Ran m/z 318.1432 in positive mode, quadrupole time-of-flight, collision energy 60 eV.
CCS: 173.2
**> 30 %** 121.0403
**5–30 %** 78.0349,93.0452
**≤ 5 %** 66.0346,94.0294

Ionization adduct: [M+H]+. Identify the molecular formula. C14H18F3N3O2. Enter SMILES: CC1(C)CN(C(=O)Nc2cccnc2)CC(C)(C(F)(F)F)O1.
